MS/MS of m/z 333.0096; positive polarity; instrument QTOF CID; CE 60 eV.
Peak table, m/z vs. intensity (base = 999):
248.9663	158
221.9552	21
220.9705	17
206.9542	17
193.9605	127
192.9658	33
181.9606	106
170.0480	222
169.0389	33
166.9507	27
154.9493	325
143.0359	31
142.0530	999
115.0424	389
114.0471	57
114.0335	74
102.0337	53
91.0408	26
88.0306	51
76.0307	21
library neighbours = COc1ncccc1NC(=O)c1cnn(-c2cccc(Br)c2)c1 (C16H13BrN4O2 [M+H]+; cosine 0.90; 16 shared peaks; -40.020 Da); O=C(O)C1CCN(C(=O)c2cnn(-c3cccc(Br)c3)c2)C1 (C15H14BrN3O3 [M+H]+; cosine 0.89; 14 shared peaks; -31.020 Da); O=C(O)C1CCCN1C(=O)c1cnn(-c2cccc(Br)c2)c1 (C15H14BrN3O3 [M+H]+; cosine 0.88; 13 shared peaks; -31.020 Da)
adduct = [M+H]+
formula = C12H9BrN6O
smiles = O=C(Nc1nnc[nH]1)c1cnn(-c2ccc(Br)cc2)c1
name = 1-(4-bromophenyl)-N-(4H-1,2,4-triazol-3-yl)-1H-pyrazole-4-carboxamide
